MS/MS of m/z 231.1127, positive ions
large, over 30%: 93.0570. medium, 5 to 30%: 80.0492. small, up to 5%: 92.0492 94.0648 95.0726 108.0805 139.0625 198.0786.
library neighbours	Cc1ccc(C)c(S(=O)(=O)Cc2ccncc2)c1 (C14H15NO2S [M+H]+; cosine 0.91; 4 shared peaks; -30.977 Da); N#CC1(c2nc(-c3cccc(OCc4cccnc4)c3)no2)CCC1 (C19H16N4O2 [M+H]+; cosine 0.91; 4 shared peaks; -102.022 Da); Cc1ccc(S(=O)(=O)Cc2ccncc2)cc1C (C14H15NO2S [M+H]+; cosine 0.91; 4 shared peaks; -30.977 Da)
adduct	[M+H]+
formula	C13H14N2O2
smiles	Cc1cc(C(=O)O)c(C)n1Cc1ccncc1
instrument	Orbitrap ID-X
collision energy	NCE 45
